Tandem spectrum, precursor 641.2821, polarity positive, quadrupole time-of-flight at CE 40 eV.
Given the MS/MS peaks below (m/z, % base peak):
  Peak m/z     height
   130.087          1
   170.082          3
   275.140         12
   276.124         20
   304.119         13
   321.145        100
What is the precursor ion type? [2M+H]+. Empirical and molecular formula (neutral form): C16H20N2O5. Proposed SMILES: CC1(C(=O)O)CCN(C(=O)COc2ccc(CC(N)=O)cc2)C1.
